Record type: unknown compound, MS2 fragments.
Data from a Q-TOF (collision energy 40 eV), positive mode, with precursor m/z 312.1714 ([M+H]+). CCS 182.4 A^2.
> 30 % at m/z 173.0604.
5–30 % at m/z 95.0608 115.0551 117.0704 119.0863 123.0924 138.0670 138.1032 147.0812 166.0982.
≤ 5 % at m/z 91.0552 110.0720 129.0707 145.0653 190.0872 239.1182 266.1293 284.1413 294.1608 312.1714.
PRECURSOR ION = C18H22N3O2+
FORMULA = C18H21N3O2
SMILES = c1ccc(C)c2oc(C(=O)Nc3c(C)nn(CC)c3C)c(C)c12
